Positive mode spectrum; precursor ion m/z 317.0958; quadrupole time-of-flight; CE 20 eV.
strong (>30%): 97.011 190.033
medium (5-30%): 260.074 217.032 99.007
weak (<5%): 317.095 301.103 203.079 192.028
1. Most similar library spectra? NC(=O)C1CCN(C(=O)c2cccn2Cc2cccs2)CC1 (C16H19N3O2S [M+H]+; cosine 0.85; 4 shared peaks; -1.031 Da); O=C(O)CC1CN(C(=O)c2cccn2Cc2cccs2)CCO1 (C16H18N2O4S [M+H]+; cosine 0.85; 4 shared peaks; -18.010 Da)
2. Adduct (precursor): [M+H]+
3. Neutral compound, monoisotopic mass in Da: 316.0882
4. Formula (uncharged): C16H16N2O3S
5. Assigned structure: O=C1CN(C(=O)c2cccc(OCc3cccs3)c2)CCN1
